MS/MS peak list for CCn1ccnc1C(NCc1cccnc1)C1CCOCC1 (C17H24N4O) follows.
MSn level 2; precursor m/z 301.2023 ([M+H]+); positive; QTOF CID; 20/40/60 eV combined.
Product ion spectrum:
(69.0449,7) [C3H5N2+] | (81.0451,6) [C4H5N2+] | (82.0526,7) [C4H6N2+] | (92.0497,7) [C6H6N+] | (97.0762,30) [C5H9N2+] | (109.0761,7) [C6H9N2+] | (110.0838,6) [C6H10N2+] | (119.0607,6) [C7H7N2+] | (120.0681,6) [C7H8N2+] | (133.0763,6) [C8H9N2+] | (135.0922,11) [C8H11N2+] | (147.0917,7) [C9H11N2+] | (148.0993,4) [C9H12N2+] | (161.1075,10) [C10H13N2+] | (163.1234,55) [C10H15N2+] | (165.1393,3) [C10H17N2+] | (175.1233,12) [C11H15N2+] | (193.1341,100) [C11H17N2O+] | (205.1338,6) [C12H17N2O+] | (301.2033,3) [C17H25N4O+]
